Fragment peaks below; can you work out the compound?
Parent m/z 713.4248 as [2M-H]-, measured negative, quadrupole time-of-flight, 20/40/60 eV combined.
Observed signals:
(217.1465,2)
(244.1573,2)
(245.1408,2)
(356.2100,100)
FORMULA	C19H27N5O2
SMILES	CC(C)c1n[nH]c(C2CN(C(=O)C3(C#N)CCOCC3)CC2C2CC2)n1
NAME	4-[(3R,4R)-3-cyclopropyl-4-[3-(propan-2-yl)-1H-1,2,4-triazol-5-yl]pyrrolidine-1-carbonyl]oxane-4-carbonitrile
